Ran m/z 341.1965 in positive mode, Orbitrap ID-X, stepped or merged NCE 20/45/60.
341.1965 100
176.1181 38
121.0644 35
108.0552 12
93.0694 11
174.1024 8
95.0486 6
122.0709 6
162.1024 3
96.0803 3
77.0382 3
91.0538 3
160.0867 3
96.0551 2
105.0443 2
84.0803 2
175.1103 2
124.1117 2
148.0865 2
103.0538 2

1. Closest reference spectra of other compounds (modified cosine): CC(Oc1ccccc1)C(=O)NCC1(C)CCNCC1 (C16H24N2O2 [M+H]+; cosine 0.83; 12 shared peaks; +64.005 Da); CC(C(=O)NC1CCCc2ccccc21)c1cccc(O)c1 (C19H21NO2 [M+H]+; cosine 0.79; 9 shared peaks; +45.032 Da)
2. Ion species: [M+H]+
3. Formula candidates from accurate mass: C16H28ClF3N2 (-0.3 ppm), C19H32OS2 (-0.7 ppm), C14H24F4N4O (+1.8 ppm), C19H24N4O2 (-2.1 ppm), C11H26ClFN8O (-2.9 ppm); 20 CHNOPSFCl formulas within 5 ppm
4. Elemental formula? C19H24N4O2
5. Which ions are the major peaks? 176.1181 C10H14N3+; 174.1024 C10H12N3+; 162.1024 C9H12N3+; 122.0709 C6H8N3+; 121.0644 C8H9O+; 108.0552 C5H6N3+; 95.0486 C6H7O+; 93.0694 C7H9+
6. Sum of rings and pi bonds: 10
7. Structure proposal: CC(Oc1ccccc1)C(=O)NCC1CCN(c2cnccn2)CC1
